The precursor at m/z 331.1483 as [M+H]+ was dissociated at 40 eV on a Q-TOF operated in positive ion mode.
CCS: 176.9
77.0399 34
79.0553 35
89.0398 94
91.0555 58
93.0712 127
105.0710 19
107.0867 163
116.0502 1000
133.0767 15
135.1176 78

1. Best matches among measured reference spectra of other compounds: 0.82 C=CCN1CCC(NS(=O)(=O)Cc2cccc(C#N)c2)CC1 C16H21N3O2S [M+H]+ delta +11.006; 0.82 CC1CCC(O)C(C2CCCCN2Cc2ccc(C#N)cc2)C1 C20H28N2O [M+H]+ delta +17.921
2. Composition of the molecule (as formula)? C18H22N2O2S
3. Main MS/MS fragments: 116.0502 C8H6N+; 107.0867 C8H11+; 93.0712 C7H9+
4. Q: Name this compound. 3-{[(1S,5R,7R)-10,10-dimethyl-3,3-dioxo-3lambda6-thia-4-azatricyclo[5.2.1.0,1,5]decan-4-yl]methyl}benzonitrile
5. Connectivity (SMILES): CC1(C)C2CCC13CS(=O)(=O)N(Cc1cccc(C#N)c1)C3C2
